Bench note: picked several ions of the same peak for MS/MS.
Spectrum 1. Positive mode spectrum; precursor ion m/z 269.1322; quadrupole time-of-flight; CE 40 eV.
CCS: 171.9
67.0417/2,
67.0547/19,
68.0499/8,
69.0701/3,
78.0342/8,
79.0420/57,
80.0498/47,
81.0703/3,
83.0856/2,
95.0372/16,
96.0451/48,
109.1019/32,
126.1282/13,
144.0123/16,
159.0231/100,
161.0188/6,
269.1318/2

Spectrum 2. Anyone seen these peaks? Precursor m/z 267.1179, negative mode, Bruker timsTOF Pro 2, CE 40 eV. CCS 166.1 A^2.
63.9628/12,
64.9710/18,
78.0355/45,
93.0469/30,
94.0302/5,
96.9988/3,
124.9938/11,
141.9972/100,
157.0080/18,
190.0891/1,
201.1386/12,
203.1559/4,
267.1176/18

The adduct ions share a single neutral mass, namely 268.1249 from 269.1322 as [M+H]+; 268.1252 from 267.1179 as [M-H]-.
Candidate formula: C13H20N2O2S
Major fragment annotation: from the [M-H]- precursor, 157.0080 C5H5N2O2S-; 141.9972 C5H4NO2S-; 78.0355 C5H4N-; 64.9710 HO2S-; 63.9628 O2S-
Name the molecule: N-(3-cyclopentylpropyl)pyridine-3-sulfonamide
Structure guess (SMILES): n1cccc(S(=O)(=O)NCCCC2CCCC2)c1
